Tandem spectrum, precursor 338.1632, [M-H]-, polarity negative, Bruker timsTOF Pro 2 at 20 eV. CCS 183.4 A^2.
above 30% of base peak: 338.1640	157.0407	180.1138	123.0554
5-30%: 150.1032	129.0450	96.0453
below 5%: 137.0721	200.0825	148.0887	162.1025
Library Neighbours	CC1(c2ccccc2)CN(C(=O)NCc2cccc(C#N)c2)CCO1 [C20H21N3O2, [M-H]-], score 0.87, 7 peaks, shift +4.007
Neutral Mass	339.1695
Candidate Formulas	C15H30FNO2S2 (+0.8 ppm), C17H26ClN3O2 (-2.6 ppm), C18H21N5O2 (+2.8 ppm), C17H25NO6 (+6.7 ppm); 32 CHNOPSFCl formulas within 10 ppm
Formula	C18H21N5O2
Fragments	180.1138 C9H14N3O-, 157.0407 C9H5N2O-, 150.1032 C8H12N3-, 129.0450 C8H5N2-, 123.0554 C6H7N2O-, 96.0453 C5H6NO-
Name	N-[(3-cyanophenyl)methyl]-2-methyl-2-(1-methyl-1H-pyrazol-4-yl)morpholine-4-carboxamide
Smiles	Cn1cc(C2(C)CN(C(=O)NCc3cccc(C#N)c3)CCO2)cn1
